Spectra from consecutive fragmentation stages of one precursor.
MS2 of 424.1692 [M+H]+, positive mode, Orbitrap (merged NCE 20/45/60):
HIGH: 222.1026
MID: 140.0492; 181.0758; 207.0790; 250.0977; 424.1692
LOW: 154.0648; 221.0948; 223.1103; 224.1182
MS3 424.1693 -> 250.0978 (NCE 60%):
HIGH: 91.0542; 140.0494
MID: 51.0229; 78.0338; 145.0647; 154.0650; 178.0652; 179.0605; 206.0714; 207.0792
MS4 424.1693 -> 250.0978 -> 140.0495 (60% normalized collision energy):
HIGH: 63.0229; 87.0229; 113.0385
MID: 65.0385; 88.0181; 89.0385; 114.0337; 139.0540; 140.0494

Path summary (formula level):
C21H20F2N7O+ -(C6H8F2N4)-> C15H12N3O+
- Molecular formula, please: C21H19F2N7O
- Predicted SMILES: Cc1nn(C)c2nc(-c3ccccc3)cc(C(=O)N3CCn4c(nnc4C(F)F)C3)c12
